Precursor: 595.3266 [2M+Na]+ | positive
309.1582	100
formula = C17H22N2O2
fragments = 309.1582 C17H22N2NaO2+
rdbe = 8
instrument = Bruker timsTOF Pro 2
collision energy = 20 eV
ccs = 248.5
